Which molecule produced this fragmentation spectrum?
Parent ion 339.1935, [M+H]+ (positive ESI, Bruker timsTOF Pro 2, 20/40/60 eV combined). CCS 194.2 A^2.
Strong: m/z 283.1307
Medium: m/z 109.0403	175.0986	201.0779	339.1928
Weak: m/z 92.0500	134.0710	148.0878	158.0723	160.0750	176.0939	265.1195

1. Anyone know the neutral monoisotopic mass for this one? 338.1855
2. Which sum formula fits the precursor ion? C18H23N6O+
3. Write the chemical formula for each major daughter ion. 283.1307 C14H15N6O+; 201.0779 C10H9N4O+; 175.0986 C9H11N4+; 109.0403 C5H5N2O+
4. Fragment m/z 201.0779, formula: C10H9N4O+
5. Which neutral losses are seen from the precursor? C4H8 (butene) to 283.1307
6. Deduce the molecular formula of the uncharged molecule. C18H22N6O
7. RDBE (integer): 11
8. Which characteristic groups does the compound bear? amide; benzene ring; pyrazole
9. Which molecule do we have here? 1-tert-butyl-5-methyl-N-[3-(4-methyl-4H-1,2,4-triazol-3-yl)phenyl]-1H-pyrazole-4-carboxamide
10. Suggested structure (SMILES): Cc1c(C(=O)Nc2cccc(-c3nncn3C)c2)cnn1C(C)(C)C
